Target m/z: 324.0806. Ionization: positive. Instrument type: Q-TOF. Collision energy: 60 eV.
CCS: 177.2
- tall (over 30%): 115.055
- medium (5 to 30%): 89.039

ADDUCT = [M+H]+
CANDIDATE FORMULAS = C15H7F2N7 (+0.7 ppm), C13H16ClF2NO4 (-0.8 ppm), C17H13N3O2S (+1.5 ppm); 73 CHNOPSFCl formulas within 10 ppm
FORMULA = C17H13N3O2S
RDBE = 13
SMILES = Cn1cc(-c2nc(C(=O)OCC#Cc3ccccc3)cs2)cn1
NAME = 3-phenylprop-2-yn-1-yl 2-(1-methyl-1H-pyrazol-4-yl)-1,3-thiazole-4-carboxylate
